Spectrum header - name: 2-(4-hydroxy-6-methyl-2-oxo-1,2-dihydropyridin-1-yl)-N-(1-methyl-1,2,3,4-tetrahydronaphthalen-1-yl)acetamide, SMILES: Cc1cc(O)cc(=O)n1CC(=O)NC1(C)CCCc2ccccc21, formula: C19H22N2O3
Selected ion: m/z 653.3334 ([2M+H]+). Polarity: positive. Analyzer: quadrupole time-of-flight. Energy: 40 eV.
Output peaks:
138.055[2] | 145.102[29] | 166.050[100] | 183.077[24]
CCS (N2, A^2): 251.1
